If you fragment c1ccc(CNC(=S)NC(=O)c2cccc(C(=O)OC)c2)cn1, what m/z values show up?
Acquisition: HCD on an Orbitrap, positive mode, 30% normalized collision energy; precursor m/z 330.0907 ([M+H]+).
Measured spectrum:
[93.0571, 8] C6H7N+
[109.0758, 8] C6H9N2+
[151.0323, 100] C7H7N2S+
[180.0656, 4] C9H10NO3+
